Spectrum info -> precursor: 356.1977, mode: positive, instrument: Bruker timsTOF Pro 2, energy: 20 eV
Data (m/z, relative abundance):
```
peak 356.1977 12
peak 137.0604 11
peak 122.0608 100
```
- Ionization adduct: [M+H]+
- Neutral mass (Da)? 355.1896
- Deduce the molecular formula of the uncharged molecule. C20H25N3O3
- Inferred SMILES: C1C2CC(CN2C(=O)c2cc(C)n(C)c2)N1C(=O)c1c(C)oc(C)c1C
